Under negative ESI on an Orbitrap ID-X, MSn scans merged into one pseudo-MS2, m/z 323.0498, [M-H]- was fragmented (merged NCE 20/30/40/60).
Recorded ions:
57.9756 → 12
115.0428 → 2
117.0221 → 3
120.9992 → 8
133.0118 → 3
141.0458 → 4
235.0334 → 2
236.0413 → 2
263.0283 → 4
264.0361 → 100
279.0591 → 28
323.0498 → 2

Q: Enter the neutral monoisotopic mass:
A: 324.0569
Q: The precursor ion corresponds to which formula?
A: C17H11N2O3S-
Q: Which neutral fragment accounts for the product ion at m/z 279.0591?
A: CO2
Q: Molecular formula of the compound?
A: C17H12N2O3S
Q: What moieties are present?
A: methoxy; benzene ring; thiazole; pyrimidine
Q: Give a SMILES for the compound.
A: COc1ccc2c(c1)sc1nc(O)c(-c3ccccc3)c(=O)n12
